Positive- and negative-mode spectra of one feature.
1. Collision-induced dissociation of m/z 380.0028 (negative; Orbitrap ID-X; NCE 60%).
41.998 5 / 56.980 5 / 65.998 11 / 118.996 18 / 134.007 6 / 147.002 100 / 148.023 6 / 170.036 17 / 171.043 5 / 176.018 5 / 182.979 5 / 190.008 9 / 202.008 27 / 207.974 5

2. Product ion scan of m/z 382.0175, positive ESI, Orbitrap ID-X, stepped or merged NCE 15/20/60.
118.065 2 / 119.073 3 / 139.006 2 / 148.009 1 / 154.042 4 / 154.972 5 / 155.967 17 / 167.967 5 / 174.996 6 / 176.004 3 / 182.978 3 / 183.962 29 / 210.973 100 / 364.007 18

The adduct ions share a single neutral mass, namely 381.0101 from 380.0028 as [M-H]-, 381.0102 from 382.0175 as [M+H]+.
Question: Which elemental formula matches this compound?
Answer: C16H13Cl2N3O2S
Question: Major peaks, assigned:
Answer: from the [M-H]- precursor, 202.008 C9H4N3OS-, 190.008 C8H4N3OS-, 147.002 C7H3N2S-, 134.007 C7H4NS-, 65.998 C3NO-
Question: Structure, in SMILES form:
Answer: c1(Cl)cccc(C(O)CNC(=O)c2cn[nH]c2-c2ccc(Cl)s2)c1
